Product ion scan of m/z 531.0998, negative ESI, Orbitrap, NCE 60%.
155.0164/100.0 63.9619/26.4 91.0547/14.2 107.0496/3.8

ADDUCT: [M+HCOO]-
FORMULA: C24H23ClN2O5S
GROUPS: amide, sulfonamide, benzene ring, aryl chloride
SMILES: Cc1ccc(S(=O)(=O)N(CC(=O)Nc2ccc3c(c2)OCCO3)Cc2ccc(Cl)cc2)cc1
